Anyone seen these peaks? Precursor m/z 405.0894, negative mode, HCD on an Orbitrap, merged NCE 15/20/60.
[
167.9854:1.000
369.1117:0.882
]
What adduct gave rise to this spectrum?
[M+Cl]-
Which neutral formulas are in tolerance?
C19H19ClN4O2 (+0.9 ppm), C25H19FS (+2.3 ppm), C18H24Cl2N2O2 (-4.0 ppm); 62 CHNOPSFCl formulas within 5 ppm
Neutral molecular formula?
C19H19ClN4O2
Identify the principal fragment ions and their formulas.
369.1117 C19H18ClN4O2-; 167.9854 C7H3ClNO2-
Key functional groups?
amide, benzene ring, pyridine, pyrazole, aryl chloride
Propose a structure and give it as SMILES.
c1c(C(=O)Nc2ccc(OCCC)c(Cl)c2)cncc1-c1cnn(C)c1
Can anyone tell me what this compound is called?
N-(3-chloro-4-propoxyphenyl)-5-(1-methyl-1H-pyrazol-4-yl)pyridine-3-carboxamide
